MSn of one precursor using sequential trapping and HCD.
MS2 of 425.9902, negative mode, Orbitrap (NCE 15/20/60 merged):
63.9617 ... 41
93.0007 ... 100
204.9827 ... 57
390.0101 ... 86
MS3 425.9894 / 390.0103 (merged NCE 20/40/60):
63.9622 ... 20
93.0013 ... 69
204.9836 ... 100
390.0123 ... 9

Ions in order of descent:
C14H12Cl2F2N3O4S-, minus ClH gives C14H11ClF2N3O4S-
ADDUCT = [M+Cl]-
FORMULA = C14H12ClF2N3O4S
SMILES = CCS(=O)(=O)c1ncc(Cl)c(C(=O)Nc2ccc(OC(F)F)cc2)n1
